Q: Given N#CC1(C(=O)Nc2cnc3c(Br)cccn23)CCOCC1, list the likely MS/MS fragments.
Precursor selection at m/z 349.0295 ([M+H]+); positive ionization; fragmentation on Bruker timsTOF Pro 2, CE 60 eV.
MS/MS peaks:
LOW ABUNDANCE at m/z 78.035 [C5H4N+]	105.046 [C6H5N2+]	131.048	173.955	195.964 [C7H5BrN2+]	236.977.
LESS ABUNDANT at m/z 80.050 [C5H6N+]	159.043	184.972	209.967 [C7H5BrN3+]	210.975.
ABUNDANT at m/z 155.945	156.953	182.956	237.962 [C8H5BrN3O+].
Collision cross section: 174.6
